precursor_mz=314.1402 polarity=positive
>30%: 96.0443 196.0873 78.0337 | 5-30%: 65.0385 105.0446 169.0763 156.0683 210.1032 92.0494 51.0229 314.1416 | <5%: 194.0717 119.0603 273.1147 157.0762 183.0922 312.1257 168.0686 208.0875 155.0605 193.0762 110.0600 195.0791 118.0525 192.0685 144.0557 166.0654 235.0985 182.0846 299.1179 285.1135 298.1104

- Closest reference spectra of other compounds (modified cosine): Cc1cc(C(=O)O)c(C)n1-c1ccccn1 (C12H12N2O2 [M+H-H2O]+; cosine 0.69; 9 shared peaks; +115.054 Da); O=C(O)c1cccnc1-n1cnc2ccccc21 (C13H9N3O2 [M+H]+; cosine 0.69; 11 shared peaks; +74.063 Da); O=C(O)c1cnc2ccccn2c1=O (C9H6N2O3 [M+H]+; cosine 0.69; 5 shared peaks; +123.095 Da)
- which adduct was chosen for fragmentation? [M+H]+
- Identify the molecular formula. C19H15N5
- Proposed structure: c1ccc(-c2nc3c(c(-n4ccc5cnccc54)n2)CCC3)nc1
- MS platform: Orbitrap ID-X
- Energy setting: NCE 75
